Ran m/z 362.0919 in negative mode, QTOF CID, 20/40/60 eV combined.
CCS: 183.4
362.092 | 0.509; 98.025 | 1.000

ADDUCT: [M-H]-
FORMULA: C17H18ClN3O4
FRAGMENTS: 98.025 C4H4NO2-
SMILES: O=C(CCN1C(=O)CCC1=O)Nc1cc(N2CCCC2=O)ccc1Cl
